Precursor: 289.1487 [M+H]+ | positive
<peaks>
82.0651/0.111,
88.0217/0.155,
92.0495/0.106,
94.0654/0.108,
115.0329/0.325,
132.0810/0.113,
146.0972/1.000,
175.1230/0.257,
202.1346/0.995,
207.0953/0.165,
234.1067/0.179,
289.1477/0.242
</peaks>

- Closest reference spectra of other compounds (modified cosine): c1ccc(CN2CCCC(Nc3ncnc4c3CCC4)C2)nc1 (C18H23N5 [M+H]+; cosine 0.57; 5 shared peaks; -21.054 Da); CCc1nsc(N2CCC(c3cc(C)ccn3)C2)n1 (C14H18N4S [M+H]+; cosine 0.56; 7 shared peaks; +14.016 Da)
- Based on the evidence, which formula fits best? C15H20N4S
- Candidate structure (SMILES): CCc1nsc(N2CCC(Cc3cccnc3)CC2)n1
- Instrument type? Bruker timsTOF Pro 2
- Energy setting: 40 eV
- Collision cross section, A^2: 173.0
